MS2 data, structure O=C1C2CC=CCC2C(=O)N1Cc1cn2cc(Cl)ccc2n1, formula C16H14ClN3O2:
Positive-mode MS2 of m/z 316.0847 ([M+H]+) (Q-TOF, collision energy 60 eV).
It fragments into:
Tall | 139.007 165.022 [C8H6ClN2+]
Medium | 111.995
Short | 76.018 [C5H2N+] 103.030 110.024 [C5H4NO2+]
Collision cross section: 171.0
